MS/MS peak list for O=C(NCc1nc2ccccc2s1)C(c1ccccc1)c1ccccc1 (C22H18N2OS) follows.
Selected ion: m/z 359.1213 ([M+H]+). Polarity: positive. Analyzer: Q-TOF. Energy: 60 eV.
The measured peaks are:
104.0498 = 3 C7H6N+
128.0625 = 5
141.0701 = 5
148.0223 = 31 C8H6NS+
151.0546 = 8
152.0628 = 100
165.0703 = 98 C13H9+
166.0777 = 40 C13H10+
167.0862 = 80 C13H11+
